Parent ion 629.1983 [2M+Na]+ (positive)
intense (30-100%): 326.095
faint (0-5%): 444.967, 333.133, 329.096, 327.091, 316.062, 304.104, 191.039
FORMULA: C15H17N3O2S
INSTRUMENT: Bruker timsTOF Pro 2
COLLISION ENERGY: 40 eV
CCS: 232.5
